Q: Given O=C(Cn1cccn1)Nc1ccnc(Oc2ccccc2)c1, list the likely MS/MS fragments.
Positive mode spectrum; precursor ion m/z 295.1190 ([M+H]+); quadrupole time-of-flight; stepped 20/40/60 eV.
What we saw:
295.1195 100 C16H15N4O2+
213.0665 9 C12H9N2O2+
199.0873 65 C12H11N2O+
187.0871 20 C11H11N2O+
171.0922 2 C11H11N2+
146.0611 4
143.0734 2 C10H9N+
123.0557 5 C6H7N2O+
115.0544 2
105.0449 14 C6H5N2+
104.0495 3
93.0447 5 C5H5N2+
81.0449 9 C4H5N2+
78.0338 5 C5H4N+
77.0385 6 C6H5+
CCS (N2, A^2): 168.4
